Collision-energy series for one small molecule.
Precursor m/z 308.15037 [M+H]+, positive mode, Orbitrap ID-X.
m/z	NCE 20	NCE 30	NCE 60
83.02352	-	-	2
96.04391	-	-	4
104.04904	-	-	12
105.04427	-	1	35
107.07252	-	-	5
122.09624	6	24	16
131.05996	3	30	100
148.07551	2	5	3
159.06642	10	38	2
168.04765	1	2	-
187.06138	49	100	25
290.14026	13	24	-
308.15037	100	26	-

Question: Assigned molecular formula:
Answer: C17H17N5O
Question: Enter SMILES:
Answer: Cc1cc(C)cc(NC(=O)Cc2nc(-c3ccccn3)n[nH]2)c1
Question: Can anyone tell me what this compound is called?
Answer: N~1~-(3,5-DIMETHYLPHENYL)-2-[3-(2-PYRIDYL)-1H-1,2,4-TRIAZOL-5-YL]ACETAMIDE
